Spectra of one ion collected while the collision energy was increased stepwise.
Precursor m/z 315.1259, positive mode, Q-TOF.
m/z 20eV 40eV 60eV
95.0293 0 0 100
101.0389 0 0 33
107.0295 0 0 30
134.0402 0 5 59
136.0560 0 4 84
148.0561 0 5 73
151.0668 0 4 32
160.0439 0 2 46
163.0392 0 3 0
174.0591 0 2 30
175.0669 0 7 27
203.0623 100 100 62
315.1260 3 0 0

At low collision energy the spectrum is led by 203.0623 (C11H8FN2O+); at high energy, 95.0293 (C6H4F+) takes over.
Adduct: [M+H]+
Fragments: 203.0623 C11H8FN2O+, 175.0669 C10H8FN2+, 174.0591 C10H7FN2+, 160.0439 C9H5FN2+, 95.0293 C6H4F+
Formula: C16H15FN4O2
Smiles: Cc1cnc(CNC(=O)c2cnn(-c3ccc(F)cc3)c2C)o1
Name: 1-(4-fluorophenyl)-5-methyl-N-[(5-methyl-1,3-oxazol-2-yl)methyl]-1H-pyrazole-4-carboxamide
